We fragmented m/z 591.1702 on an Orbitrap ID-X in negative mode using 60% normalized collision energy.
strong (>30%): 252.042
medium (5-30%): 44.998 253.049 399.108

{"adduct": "[M+HCOO]-", "candidate_formulas": "C15H32FN10O5PS2 (0.0 ppm), C27H30O12 (-3.2 ppm), C28H25F2N6O2P (-4.5 ppm), C21H32Cl2N8O3S (+4.5 ppm); 301 CHNOPSFCl formulas within 5 ppm", "formula": "C27H30O12", "fragments": "253.049 C15H9O4-, 252.042 C15H8O4-, 44.998 CHO2-", "class": "Phenylpropanoids and polyketides > Isoflavonoids > Isoflavonoid O-glycosides", "smiles": "CC1OC(Oc2ccc(-c3coc4cc(OC5OC(C)C(O)C(O)C5O)ccc4c3=O)cc2)C(O)C(O)C1O", "main_genus": "Streptomyces"}
